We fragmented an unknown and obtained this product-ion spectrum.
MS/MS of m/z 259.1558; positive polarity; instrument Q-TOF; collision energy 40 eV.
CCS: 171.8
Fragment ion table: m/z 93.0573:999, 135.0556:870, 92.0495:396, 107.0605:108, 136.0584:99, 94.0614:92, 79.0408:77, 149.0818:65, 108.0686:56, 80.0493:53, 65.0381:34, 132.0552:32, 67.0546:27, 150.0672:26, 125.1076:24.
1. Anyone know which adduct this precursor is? [M+H]+
2. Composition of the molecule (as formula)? C14H18N4O
3. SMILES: C1CCC(Cc2nnc(NCc3cccnc3)o2)C1
